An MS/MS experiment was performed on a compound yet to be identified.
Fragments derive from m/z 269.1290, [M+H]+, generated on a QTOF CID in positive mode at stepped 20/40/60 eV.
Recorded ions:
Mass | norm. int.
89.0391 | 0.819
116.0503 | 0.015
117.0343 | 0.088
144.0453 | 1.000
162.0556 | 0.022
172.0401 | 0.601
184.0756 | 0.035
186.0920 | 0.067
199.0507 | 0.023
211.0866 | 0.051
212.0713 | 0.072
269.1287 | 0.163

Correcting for [M+H]+, the parent compound comes out at 269.1290 - 1.0073 = 268.1217 Da.
Only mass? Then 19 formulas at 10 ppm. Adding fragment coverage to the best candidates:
C7H18FN6O2P +1.6 ppm, 68%
C16H16N2O2 +2.0 ppm, 100%
C11H17ClN6 +5.2 ppm, 97%
C9H13FN8O +7.8 ppm, 100%
Candidate C16H16N2O2 preferred (+2.0 ppm, RDBE 10); candidates such as C9H13FN8O achieve the same coverage only with more heteroatom kinds.
Main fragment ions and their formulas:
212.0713 C13H10NO2+, loss of C3H7N
211.0866 C13H11N2O+, loss of C3H6O
172.0401 C10H6NO2+, loss of C6H11N
144.0453 C9H6NO+, loss of C7H11NO
Which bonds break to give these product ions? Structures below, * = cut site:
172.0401 *C(=O)c1cc2ccccc2c(=O)[nH]1
144.0453 *c1cc2ccccc2c(=O)[nH]1
This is 1-oxo-N,N-bis(prop-2-en-1-yl)-1,2-dihydroisoquinoline-3-carboxamide (C16H16N2O2): C=CCN(CC=C)C(=O)c1cc2ccccc2c(=O)[nH]1
